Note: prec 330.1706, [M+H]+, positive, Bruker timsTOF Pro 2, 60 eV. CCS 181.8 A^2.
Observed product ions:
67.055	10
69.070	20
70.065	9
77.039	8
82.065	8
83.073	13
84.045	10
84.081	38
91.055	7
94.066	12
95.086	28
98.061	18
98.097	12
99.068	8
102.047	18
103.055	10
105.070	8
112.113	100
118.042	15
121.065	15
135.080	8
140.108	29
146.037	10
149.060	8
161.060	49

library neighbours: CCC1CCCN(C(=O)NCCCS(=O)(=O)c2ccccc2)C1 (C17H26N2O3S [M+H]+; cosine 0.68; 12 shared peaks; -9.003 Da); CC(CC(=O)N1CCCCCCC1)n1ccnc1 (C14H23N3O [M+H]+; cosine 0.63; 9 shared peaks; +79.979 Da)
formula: C19H23NO4
fragments: 161.060 C10H9O2+, 140.108 C8H14NO+, 112.113 C7H14N+, 102.047 C8H6+, 98.061 C5H8NO+, 95.086 C7H11+, 84.081 C5H10N+, 69.070 C5H9+
diagnostic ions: 84.081 = tetrahydropyridinium (piperidine type)
rdbe: 9
smiles: C1CCC(CC)N(C(=O)Cc2cc(=O)oc3cc(OC)ccc23)C1
